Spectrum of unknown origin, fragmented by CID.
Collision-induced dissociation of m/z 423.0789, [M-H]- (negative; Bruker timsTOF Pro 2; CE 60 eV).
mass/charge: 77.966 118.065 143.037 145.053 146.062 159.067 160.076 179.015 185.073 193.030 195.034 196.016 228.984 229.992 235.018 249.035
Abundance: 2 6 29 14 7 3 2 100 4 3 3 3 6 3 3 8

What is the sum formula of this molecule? C19H21ClN2O5S
Structure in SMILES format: CCc1ccc(C2COCCN2S(=O)(=O)c2cc3c(cc2Cl)CCC(=O)N3)o1
